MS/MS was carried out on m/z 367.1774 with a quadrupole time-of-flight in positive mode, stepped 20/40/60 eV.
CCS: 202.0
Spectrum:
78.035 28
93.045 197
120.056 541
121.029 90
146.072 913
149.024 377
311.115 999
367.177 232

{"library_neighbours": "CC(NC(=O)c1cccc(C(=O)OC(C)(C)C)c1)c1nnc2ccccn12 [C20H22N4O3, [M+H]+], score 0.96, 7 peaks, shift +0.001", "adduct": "[M+H-H2O]+", "formula": "C20H24N4O4", "fragments": "311.115 C16H15N4O3+; 120.056 C6H6N3+; 93.045 C5H5N2+", "smiles": "Cc1nn(C)c(=O)c(C(=O)Nc2ccc(C(=O)NC3CCOCC3)cc2)c1C"}
